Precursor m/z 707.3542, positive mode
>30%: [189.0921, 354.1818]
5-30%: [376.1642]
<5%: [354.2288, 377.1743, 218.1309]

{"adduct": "[2M+H]+", "formula": "C20H23N3O3", "fragments": "354.1818 C20H24N3O3+; 189.0921 C12H13O2+", "groups": "amide, benzene ring, pyrazole", "smiles": "Cn1cc(C2CC2C(=O)NC(c2ccc3c(c2)OCCO3)C2CC2)cn1", "name": "N-[cyclopropyl(2,3-dihydro-1,4-benzodioxin-6-yl)methyl]-2-(1-methyl-1H-pyrazol-4-yl)cyclopropane-1-carboxamide", "instrument": "Bruker timsTOF Pro 2", "collision_energy": "20 eV", "ccs": "270.8"}
